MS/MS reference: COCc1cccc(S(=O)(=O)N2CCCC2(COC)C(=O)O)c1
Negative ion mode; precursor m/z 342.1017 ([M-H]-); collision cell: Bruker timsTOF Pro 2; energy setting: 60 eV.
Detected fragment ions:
strong (>30%): 63.962 [O2S-] 105.035 [C7H5O-] 121.067 [C8H9O-]
medium (5-30%): 89.039 [C7H5-] 137.061 168.997 [C7H5O3S-] 185.027 [C8H9O3S-]
weak (<5%): 104.050 107.049 [C7H7O-] 169.020 [C7H7NO2S-] 185.034 200.038 [C8H10NO3S-]
